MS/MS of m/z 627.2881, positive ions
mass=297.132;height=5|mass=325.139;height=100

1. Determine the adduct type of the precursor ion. [2M+Na]+
2. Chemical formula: C14H18N6O2
3. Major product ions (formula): 325.139 C14H18N6NaO2+
4. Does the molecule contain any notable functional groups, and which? amide; lactam; pyridine
5. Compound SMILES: CC(CN1CCCC1=O)NC(=O)c1cnc2c(c1)nnn2C
6. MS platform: Bruker timsTOF Pro 2
7. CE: stepped 20/40/60 eV
8. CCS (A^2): 241.2
